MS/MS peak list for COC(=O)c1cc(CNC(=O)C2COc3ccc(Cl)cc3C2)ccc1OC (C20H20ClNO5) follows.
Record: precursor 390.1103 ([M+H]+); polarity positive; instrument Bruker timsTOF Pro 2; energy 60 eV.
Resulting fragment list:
77.040	17	C6H5+
89.039	7	C7H5+
91.055	28	C7H7+
103.054	9	C8H7+
105.035	32	C7H5O+
119.050	13	C8H7O+
132.045	18	C8H6NO+
132.057	10
133.029	81	C8H5O2+
135.045	20	C8H7O2+
139.032	15	C8H8Cl+
147.044	5	C9H7O2+
149.060	25	C9H9O2+
164.071	15	C9H10NO2+
167.026	8	C9H8ClO+
179.071	100	C10H11O3+
218.081	15	C12H12NO3+
CCS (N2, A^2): 189.2
